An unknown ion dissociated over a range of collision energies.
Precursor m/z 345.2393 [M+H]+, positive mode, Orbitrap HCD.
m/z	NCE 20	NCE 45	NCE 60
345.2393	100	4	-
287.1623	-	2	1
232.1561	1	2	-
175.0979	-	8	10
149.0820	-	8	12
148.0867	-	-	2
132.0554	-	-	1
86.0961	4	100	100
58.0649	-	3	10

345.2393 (C18H29N6O+) is most intense at low collision energy but is overtaken by 86.0961 (C5H12N+) at high collision energy.
{"fragments": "175.0979 C9H11N4+, 149.0820 C7H9N4+, 86.0961 C5H12N+, 58.0649 C3H8N+", "formula": "C18H28N6O", "smiles": "CCN(CC)CC(=O)NCC1CC(Nc2ncnc3cc(C)[nH]c23)C1"}
